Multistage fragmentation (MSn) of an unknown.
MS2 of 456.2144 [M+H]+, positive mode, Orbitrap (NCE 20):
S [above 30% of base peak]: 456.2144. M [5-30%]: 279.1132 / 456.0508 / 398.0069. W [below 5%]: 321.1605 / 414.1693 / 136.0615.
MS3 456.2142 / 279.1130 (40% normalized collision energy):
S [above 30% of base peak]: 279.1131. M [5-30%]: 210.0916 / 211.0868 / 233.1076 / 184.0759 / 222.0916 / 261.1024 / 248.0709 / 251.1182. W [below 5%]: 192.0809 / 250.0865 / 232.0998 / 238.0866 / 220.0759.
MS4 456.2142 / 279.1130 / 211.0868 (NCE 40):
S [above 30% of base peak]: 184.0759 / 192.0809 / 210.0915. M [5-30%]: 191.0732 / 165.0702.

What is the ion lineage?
C25H26N7O2+, minus C8H11N5 gives C17H15N2O2+
Formula	C25H25N7O2
Smiles	CC(Nc1ncnc(N)c1C#N)c1cc2cccc(-c3ccc(=O)n(C)c3)c2c(=O)n1C(C)C
